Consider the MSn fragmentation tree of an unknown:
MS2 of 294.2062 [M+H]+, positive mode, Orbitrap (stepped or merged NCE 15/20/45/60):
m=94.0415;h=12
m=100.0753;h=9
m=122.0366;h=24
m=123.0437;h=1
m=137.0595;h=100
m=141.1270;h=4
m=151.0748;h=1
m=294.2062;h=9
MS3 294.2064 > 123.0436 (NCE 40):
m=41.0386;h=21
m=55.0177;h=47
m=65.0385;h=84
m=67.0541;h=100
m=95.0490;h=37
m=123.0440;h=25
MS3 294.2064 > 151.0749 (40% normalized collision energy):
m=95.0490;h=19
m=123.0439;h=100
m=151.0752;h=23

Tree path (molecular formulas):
C17H28NO3+ -(C10H21NO)-> C7H7O2+
{"formula": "C17H27NO3", "smiles": "CCCCCCCCC(=O)NCc1ccc(O)c(OC)c1", "name": "Nonivamide", "reported_from": "Capsicum annuum"}
